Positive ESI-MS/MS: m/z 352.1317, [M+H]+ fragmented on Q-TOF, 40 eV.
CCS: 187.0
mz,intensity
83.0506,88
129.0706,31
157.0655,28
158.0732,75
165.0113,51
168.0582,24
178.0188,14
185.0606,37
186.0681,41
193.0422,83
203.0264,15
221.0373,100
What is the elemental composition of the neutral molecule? C18H22ClNO4
Predicted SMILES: C12(CCOc3ccc(Cl)cc31)CC2C(=O)NCC1(OC)CCOC1
